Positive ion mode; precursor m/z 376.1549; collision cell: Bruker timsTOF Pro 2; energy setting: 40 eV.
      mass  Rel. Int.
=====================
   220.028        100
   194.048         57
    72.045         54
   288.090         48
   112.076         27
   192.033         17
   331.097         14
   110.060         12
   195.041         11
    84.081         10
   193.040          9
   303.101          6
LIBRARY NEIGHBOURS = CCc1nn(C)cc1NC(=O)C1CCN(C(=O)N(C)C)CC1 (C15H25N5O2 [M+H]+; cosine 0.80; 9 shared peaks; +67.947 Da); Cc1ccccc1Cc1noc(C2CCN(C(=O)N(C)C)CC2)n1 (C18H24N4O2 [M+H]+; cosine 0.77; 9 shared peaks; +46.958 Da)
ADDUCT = [M+H]+
FORMULA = C18H22ClN5O2
SMILES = C1(C(=O)Nc2ccc(-n3ccnc3)c(Cl)c2)CCN(C(=O)N(C)C)CC1
